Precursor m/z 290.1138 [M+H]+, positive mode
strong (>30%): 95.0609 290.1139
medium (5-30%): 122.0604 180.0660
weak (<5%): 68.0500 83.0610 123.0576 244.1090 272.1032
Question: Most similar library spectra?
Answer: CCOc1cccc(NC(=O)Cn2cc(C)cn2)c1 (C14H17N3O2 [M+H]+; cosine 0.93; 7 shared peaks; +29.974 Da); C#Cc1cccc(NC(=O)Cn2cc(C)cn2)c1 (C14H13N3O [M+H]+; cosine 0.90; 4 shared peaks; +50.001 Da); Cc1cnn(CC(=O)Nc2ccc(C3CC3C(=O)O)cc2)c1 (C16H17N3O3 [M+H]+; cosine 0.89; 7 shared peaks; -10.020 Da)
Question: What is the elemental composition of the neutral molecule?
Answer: C14H15N3O4
Question: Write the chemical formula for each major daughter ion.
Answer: 244.1090 C13H14N3O2+; 180.0660 C9H10NO3+; 122.0604 C7H8NO+; 95.0609 C5H7N2+; 83.0610 C4H7N2+
Question: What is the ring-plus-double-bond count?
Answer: 9
Question: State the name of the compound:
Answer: 2-{3-[2-(4-methyl-1H-pyrazol-1-yl)acetamido]phenoxy}acetic acid
Question: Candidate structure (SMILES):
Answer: Cc1cnn(CC(=O)Nc2cccc(OCC(=O)O)c2)c1
Question: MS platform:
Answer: Bruker timsTOF Pro 2
Question: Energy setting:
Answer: 20/40/60 eV combined
Question: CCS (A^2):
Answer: 164.7
